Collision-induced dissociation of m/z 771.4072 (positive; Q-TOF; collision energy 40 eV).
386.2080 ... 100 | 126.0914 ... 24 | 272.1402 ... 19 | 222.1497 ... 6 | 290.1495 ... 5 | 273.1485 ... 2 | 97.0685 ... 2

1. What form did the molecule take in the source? [2M+H]+
2. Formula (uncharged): C21H27N3O4
3. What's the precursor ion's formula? C42H55N6O8+
4. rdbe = 10
5. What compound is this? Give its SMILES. Cn1c(=O)oc2cc(NC(=O)C3CCC(NC(=O)C4CCCC4)CC3)ccc21
